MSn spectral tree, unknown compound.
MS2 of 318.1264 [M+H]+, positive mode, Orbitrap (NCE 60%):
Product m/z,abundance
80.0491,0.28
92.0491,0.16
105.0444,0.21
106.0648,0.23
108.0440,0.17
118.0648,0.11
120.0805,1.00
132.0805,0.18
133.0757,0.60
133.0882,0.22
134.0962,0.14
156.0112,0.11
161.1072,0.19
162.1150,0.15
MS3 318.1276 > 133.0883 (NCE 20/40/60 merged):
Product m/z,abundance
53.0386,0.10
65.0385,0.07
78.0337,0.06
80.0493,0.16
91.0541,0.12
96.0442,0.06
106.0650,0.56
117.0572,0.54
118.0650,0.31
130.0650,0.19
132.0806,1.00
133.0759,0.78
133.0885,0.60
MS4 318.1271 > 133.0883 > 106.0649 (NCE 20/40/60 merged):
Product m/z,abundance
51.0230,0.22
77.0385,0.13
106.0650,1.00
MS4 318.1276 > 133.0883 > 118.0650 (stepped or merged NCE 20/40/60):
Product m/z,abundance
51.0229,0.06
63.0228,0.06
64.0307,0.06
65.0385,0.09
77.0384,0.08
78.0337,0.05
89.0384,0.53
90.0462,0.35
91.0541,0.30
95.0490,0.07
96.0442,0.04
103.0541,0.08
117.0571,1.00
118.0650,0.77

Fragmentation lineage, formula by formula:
C16H20N3O2S+ -(C7H9N2O2S)-> C9H11N+ -(C2H3)-> C7H8N+
C16H20N3O2S+ -(C7H9N2O2S)-> C9H11N+ -(CH3)-> C8H8N+
formula	C16H19N3O2S
smiles	Nc1ccc(S(=O)(=O)N2CCCCC2c2cccnc2)cc1
